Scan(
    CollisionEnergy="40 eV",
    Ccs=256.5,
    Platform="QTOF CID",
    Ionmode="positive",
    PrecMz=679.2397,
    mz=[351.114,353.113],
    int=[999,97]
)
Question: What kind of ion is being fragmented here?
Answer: [2M+Na]+
Question: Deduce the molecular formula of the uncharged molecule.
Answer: C18H20N2O2S
